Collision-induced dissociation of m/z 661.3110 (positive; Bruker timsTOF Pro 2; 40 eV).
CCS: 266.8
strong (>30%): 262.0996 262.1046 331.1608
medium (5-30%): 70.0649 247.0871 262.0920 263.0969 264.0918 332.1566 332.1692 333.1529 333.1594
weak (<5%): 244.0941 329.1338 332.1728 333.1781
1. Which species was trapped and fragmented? [2M+H]+
2. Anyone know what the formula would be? C17H22N4OS
3. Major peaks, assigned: 263.0969 C12H15N4OS+, 262.0996 C13H16N3OS+, 70.0649 C4H8N+
4. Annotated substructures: amide; secondary amine; benzene ring; pyrrolidine; thiazole
5. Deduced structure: O=C(CC1CCCN1)Nc1ccc2nc(N3CCCC3)sc2c1
